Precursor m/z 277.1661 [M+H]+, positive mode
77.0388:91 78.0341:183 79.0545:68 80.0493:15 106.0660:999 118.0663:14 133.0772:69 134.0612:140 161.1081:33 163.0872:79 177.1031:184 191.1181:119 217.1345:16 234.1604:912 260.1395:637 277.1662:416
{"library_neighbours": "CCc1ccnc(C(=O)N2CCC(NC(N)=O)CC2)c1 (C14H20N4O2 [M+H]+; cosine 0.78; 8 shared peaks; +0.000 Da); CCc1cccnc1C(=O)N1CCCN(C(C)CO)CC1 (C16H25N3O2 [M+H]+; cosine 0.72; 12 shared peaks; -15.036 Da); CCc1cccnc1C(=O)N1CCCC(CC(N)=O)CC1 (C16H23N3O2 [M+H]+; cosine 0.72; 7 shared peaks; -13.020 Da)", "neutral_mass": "276.1586", "formula": "C14H20N4O2", "fragments": "260.1395 C14H18N3O2+; 234.1604 C13H20N3O+; 191.1181 C11H15N2O+; 177.1031 C10H13N2O+; 134.0612 C8H8NO+; 106.0660 C7H8N+; 78.0341 C5H4N+; 77.0388 C6H5+", "neutral_losses": "H3N (ammonia) to 260.1395; CHNO (isocyanic acid) to 234.1604", "rdbe": "7", "smiles": "CCc1cccnc1C(=O)N1CCCN(C(N)=O)CC1", "instrument": "Bruker timsTOF Pro 2", "collision_energy": "20/40/60 eV combined", "ccs": "157.5"}
